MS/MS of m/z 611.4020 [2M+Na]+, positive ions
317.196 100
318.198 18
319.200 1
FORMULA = C15H26N4O2
PRECURSOR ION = C30H52N8NaO4+
INSTRUMENT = Bruker timsTOF Pro 2
COLLISION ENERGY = 20 eV
CCS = 244.4
